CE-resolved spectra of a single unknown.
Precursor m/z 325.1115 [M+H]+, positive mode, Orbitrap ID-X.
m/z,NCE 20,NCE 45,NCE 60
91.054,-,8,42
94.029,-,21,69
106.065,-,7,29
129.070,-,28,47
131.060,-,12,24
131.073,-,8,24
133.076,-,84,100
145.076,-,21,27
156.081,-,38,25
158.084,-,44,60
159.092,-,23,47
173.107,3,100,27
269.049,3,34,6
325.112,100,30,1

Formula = C17H16N4OS
Smiles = CC(C)(C)c1ccc(-c2nn3c(-c4ccco4)nnc3s2)cc1
Name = 6-(4-tert-butylphenyl)-3-(2-furyl)[1,2,4]triazolo[3,4-b][1,3,4]thiadiazole
